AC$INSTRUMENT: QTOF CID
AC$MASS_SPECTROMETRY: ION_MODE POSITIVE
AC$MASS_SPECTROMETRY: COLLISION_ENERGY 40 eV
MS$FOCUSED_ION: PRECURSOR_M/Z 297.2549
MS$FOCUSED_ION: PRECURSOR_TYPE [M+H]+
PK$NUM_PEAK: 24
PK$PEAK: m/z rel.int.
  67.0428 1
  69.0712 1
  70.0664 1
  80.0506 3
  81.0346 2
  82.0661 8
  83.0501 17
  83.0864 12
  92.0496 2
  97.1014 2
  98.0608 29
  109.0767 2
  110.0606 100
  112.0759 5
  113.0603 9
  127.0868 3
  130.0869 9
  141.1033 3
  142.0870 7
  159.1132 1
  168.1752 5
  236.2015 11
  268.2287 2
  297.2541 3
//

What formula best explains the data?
C17H32N2O2
What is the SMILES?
COCC1(C(=O)NC2CC(C)(C)CC(C)(C)C2)CCNC1
